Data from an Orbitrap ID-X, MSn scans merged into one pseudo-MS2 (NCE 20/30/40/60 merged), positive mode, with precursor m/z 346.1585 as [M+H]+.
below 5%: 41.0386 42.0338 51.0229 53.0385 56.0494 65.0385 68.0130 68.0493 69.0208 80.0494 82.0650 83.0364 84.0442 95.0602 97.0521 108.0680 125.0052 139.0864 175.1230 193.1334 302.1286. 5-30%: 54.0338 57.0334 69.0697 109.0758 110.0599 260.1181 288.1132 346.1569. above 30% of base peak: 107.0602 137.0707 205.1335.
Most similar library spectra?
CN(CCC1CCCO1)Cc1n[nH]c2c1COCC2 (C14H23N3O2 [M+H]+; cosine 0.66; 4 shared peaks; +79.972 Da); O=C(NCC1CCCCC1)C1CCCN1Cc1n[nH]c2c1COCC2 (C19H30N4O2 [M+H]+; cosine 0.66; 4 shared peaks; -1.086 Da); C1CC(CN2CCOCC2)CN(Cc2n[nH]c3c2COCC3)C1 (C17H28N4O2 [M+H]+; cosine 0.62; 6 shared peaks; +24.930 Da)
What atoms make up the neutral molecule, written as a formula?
C18H23N3O2S
Please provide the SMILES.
C1Cc2c(c(CNC(=O)c3cc(C)cs3)nn2C2CCCC2)CO1
